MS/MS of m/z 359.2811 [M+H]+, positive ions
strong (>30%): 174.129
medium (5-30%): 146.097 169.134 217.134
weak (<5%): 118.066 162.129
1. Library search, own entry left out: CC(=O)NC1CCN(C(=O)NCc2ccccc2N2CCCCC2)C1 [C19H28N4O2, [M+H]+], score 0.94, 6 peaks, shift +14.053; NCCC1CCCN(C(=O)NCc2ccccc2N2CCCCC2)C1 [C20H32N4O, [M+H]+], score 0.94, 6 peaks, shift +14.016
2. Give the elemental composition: C21H34N4O
3. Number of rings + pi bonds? 7
4. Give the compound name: 3-{[ethyl(methyl)amino]methyl}-N-{[2-(piperidin-1-yl)phenyl]methyl}pyrrolidine-1-carboxamide
5. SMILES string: C(=O)(NCc1ccccc1N1CCCCC1)N1CCC(CN(C)CC)C1
6. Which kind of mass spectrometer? Bruker timsTOF Pro 2
7. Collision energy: 40 eV
8. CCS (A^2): 193.4
